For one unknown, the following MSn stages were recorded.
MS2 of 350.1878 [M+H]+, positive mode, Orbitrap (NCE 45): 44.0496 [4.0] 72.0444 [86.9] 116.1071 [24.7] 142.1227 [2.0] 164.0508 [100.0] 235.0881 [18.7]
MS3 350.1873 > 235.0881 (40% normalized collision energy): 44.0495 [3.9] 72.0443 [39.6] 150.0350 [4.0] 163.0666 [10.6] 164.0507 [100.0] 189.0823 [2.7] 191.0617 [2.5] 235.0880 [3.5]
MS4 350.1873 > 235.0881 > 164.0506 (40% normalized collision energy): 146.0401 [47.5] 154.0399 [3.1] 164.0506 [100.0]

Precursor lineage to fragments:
C18H25FN3O3+ -(C6H13NO)-> C12H12FN2O2+ -(C3H5NO)-> C9H7FNO+
formula: C18H24FN3O3
smiles: CC1(C)CN(CCNC(=O)C2CC(=O)Nc3cc(F)ccc32)CCO1
